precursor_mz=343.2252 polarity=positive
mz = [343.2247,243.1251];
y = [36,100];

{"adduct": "[M+H]+", "neutral_mass": "342.2168", "candidate_formulas": "C10H28ClFN10 (+2.4 ppm), C18H26N6O (+3.3 ppm), C22H30O3 (-4.6 ppm), C23H28F2 (+5.9 ppm), C17H30N2O5 (+7.2 ppm); 25 CHNOPSFCl formulas within 10 ppm", "formula": "C18H26N6O", "fragments": "243.1251 C13H15N4O+", "groups": "amide; secondary amine; pyrazole; pyrimidine", "smiles": "Cc1cc(C)nc(-n2cc(C(=O)N3CCCNCC3)c(C(C)C)n2)n1", "name": "1-[1-(4,6-dimethylpyrimidin-2-yl)-3-(propan-2-yl)-1H-pyrazole-4-carbonyl]-1,4-diazepane", "instrument": "Bruker timsTOF Pro 2", "collision_energy": "20 eV", "ccs": "186.6"}
